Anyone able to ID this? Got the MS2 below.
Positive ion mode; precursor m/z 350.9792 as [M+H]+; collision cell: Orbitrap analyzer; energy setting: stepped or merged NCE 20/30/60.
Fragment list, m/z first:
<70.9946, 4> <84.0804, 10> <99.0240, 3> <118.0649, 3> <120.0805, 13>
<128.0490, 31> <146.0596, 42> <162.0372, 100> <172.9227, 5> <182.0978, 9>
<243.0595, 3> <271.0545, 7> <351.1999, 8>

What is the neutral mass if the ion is [M+H]+? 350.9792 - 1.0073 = 349.9719 Da.
Allowing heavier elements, C14H11BrN2O2S fits at -1.5 ppm (RDBE 10).
Sub-formulas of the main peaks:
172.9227 C5H2BrO2+, loss of C9H10N2S
162.0372 C9H8NS+, loss of C5H4BrNO2
120.0805 C8H10N+, loss of C6H2BrNO2S
70.9946 C3H3S+, loss of C11H9BrN2O2
Which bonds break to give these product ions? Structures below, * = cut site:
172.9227 *C(=O)c1ccc(Br)o1
162.0372 *C(=S)N1CCc2ccccc21
120.0805 *N1CCc2ccccc21
Result: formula C14H11BrN2O2S, SMILES C1Cc2ccccc2N1C(=S)NC(=O)c1ccc(Br)o1
